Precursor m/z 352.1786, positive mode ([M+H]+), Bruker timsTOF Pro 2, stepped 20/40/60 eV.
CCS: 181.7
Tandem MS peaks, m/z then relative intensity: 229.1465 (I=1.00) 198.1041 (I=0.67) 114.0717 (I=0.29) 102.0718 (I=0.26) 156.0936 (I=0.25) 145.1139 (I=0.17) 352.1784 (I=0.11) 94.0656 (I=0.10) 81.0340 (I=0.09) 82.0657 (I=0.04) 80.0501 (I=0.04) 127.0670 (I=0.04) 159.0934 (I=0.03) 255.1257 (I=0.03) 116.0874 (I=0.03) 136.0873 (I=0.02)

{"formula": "C16H22FN5O3", "smiles": "Cc1nc(CN2CC(F)CC2CN(C)C(=O)NCc2ccoc2)no1"}
